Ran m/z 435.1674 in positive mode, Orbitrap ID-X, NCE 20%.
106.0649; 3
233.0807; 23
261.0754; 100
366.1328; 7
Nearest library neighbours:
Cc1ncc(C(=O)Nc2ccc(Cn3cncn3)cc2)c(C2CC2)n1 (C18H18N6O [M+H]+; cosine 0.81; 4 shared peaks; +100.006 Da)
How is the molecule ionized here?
[M+H]+
Formula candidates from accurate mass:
C15H30Cl2F2N6S (+0.8 ppm), C23H22N4O5 (+2.5 ppm), C19H28ClFN2O6 (-4.3 ppm); 98 CHNOPSFCl formulas within 5 ppm
Proposed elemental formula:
C23H22N4O5
Which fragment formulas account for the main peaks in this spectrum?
366.1328 C21H20NO5+, 261.0754 C14H13O5+, 233.0807 C13H13O4+, 106.0649 C7H8N+
Rings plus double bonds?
15
Structure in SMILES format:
COc1cc(OC)c2c(C)c(CC(=O)Nc3ccc(Cn4cncn4)cc3)c(=O)oc2c1
